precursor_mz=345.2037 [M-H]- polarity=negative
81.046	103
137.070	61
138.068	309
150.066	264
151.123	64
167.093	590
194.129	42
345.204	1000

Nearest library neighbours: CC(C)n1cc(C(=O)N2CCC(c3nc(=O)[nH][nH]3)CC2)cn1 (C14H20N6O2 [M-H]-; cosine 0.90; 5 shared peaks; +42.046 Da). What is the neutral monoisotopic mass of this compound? 346.2117. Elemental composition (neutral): C17H26N6O2. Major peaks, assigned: 167.093 C7H11N4O-; 151.123 C9H15N2-; 150.066 C7H8N3O-; 138.068 C6H8N3O-; 81.046 C4H5N2-. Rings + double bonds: 8. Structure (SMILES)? CCC(CC)n1ncc(C(=O)N2CCC(c3nc(=O)[nH][nH]3)CC2)c1C. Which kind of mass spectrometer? Bruker timsTOF Pro 2. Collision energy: 40 eV. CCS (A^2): 206.2.
